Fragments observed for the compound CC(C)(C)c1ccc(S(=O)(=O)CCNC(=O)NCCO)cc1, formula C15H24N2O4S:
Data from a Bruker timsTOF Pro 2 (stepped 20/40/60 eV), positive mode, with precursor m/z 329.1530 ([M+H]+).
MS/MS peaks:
Ion m/z & abundance & label \\
91.054 & 3 &  \\
105.070 & 4 &  \\
108.012 & 2 & C2H6NO2S+ \\
133.102 & 10 & C10H13+ \\
161.108 & 4 &  \\
197.064 & 8 & C10H13O2S+ \\
242.122 & 100 & C12H20NO2S+ \\
329.153 & 2 & C15H25N2O4S+ \\
